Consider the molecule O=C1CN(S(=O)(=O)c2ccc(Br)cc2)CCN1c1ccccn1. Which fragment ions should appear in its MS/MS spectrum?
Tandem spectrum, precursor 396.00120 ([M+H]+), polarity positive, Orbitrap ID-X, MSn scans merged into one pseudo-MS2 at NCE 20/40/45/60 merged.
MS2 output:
> 30 %: 78.03373 [C5H4N+] / 121.07591 [C7H9N2+]. 5–30 %: 51.02290 / 96.04431 / 107.06028 [C6H7N2+] / 133.07593 [C8H9N2+] / 368.00639 [C14H15BrN3O2S+] / 396.00183 [C15H15BrN3O3S+].
